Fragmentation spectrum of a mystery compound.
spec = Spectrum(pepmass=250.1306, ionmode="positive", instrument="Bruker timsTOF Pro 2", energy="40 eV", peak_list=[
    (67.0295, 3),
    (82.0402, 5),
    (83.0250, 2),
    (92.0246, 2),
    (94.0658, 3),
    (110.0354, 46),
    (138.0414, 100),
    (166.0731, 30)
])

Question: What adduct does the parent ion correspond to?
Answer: [M+H]+
Question: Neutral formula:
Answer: C11H15N5O2
Question: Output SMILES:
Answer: CCn1nnc2c(=O)n(CC3(O)CCC3)cnc21
